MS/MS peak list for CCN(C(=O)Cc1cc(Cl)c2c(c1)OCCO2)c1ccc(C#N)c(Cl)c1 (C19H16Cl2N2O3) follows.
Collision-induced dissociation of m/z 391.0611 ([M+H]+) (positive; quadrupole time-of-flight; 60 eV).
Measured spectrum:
BIG PEAKS [above 30% of base peak]	183.021 [C9H8ClO2+]; 157.006 [C7H6ClO2+]; 155.026 [C8H8ClO+]; 91.054 [C7H7+]
MID-SIZE PEAKS [5-30%]	165.011 [C9H6ClO+]; 111.000 [C6H4Cl+]
Collision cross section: 198.1
